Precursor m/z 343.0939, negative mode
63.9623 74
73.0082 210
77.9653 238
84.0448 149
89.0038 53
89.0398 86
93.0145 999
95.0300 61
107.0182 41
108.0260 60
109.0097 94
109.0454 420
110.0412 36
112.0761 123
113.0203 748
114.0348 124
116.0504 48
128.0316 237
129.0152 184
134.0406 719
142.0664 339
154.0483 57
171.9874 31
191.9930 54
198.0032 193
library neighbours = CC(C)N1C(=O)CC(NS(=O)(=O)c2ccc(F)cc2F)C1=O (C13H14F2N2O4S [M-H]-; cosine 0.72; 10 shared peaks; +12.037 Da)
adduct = [M-H]-
formula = C15H18F2N2O3S
rdbe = 7
name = N-(1-cyclopropanecarbonylpiperidin-4-yl)-2,3-difluorobenzene-1-sulfonamide
smiles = O=C(C1CC1)N1CCC(NS(=O)(=O)c2cccc(F)c2F)CC1
instrument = Bruker timsTOF Pro 2
collision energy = 60 eV
ccs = 179.0
